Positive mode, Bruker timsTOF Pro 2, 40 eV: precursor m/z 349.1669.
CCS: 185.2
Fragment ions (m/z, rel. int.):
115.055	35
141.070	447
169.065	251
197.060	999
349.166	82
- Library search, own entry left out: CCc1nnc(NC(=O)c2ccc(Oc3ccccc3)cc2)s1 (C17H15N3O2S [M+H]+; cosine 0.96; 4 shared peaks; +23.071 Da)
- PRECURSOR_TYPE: [M+H]+
- Suggest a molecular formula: C20H20N4O2
- Peak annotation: 197.060 C13H9O2+, 169.065 C12H9O+, 141.070 C11H9+
- Annotated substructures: amide; benzene ring
- Elucidated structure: CCc1nnc2n1CCN(C(=O)c1cccc(Oc3ccccc3)c1)C2
